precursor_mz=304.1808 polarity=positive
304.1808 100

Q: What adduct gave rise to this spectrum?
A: [M+H]+
Q: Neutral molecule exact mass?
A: 303.1735
Q: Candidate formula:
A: C20H21N3
Q: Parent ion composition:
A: C20H22N3+
Q: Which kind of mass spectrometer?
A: Orbitrap ID-X
Q: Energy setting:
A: 20% (normalized)
